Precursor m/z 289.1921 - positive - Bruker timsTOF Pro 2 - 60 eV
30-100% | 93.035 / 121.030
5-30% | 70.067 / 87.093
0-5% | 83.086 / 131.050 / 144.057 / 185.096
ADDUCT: [M+H]+
FORMULA: C17H24N2O2
SMILES: NC1CCN(C(=O)c2ccccc2OC2CCCCC2)C1
